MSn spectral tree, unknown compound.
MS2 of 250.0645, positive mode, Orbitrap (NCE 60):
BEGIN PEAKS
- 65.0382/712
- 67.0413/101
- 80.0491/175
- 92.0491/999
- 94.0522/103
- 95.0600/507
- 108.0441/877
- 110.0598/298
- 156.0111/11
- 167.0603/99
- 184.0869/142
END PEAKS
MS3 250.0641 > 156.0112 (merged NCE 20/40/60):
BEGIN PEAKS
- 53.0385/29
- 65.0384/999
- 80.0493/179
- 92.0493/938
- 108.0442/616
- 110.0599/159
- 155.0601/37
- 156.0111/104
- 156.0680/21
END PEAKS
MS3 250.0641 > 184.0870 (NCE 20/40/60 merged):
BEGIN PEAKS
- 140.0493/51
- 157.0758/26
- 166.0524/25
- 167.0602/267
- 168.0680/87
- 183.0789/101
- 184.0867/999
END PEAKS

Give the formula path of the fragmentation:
C11H12N3O2S+ -(C5H6N2)-> C6H6NO2S+
How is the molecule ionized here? [M+H]+. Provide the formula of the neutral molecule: C11H11N3O2S. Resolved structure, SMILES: Nc1ccc(S(=O)(=O)Nc2ccccn2)cc1. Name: sulfapyridine.
